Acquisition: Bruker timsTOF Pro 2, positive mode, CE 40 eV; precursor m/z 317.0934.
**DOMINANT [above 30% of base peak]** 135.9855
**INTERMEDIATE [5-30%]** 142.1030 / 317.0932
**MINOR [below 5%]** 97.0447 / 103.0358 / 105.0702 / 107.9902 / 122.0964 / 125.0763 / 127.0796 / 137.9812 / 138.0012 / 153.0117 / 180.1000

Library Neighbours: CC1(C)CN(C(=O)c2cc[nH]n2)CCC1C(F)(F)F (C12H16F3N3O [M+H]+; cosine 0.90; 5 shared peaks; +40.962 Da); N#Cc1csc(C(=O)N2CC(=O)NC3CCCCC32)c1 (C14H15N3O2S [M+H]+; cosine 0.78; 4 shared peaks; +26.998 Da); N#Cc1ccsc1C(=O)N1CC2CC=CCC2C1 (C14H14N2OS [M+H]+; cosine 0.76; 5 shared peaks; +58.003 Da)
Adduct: [M+H]+
Neutral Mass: 316.0857
Candidate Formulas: C9H21N2O6PS (+1.0 ppm), C14H15F3N2OS (+1.3 ppm), C12H17F4O3P (+3.1 ppm); 70 CHNOPSFCl formulas within 10 ppm
Formula: C14H15F3N2OS
Smiles: CC1(C)CN(C(=O)c2sccc2C#N)CCC1C(F)(F)F
